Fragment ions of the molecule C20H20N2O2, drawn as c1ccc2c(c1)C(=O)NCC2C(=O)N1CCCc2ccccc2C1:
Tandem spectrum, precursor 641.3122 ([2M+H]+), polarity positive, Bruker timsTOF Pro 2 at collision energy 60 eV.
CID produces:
strong (>30%): 131.0860 292.1342
medium (5-30%): 105.0699 145.0287 162.0557 264.1385
weak (<5%): 134.0614 146.0597 174.0549
CCS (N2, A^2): 243.3
